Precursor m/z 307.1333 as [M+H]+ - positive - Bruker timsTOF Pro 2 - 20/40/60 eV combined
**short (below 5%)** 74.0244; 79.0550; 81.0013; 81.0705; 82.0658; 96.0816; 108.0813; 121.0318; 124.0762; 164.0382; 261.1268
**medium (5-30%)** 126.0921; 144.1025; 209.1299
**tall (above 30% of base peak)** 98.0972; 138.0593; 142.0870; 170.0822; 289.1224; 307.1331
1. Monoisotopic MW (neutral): 306.1249
2. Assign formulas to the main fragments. 289.1224 C12H21N2O4S+; 142.0870 C7H12NO2+; 138.0593 C4H12NO2S+
3. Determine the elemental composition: C12H22N2O5S
4. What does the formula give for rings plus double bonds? 3
5. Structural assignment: CC1CCN(C(=O)NCC(C)S(C)(=O)=O)CC1C(=O)O
